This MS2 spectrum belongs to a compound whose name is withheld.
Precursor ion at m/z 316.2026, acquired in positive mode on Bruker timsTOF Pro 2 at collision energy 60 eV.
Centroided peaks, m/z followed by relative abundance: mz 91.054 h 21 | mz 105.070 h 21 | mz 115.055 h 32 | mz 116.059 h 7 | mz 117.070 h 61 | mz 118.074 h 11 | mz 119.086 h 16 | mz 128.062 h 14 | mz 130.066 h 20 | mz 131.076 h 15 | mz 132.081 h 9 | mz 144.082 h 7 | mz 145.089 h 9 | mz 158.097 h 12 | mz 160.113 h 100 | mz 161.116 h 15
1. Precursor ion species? [M+H]+
2. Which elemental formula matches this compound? C18H25N3O2
3. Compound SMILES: N1(C(=O)C(C)N2CCc3ccccc3C2)CCC(C(N)=O)CC1
